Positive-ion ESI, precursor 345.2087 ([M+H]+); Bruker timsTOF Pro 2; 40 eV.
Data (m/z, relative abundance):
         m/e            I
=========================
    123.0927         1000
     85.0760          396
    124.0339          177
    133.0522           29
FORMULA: C19H25FN4O
NAME: 2-(3,5-dimethyl-1H-pyrazol-4-yl)-1-{4-[(3-fluorophenyl)methyl]piperazin-1-yl}propan-1-one
SMILES: C(=O)(C(C)c1c(C)n[nH]c1C)N1CCN(Cc2cccc(F)c2)CC1
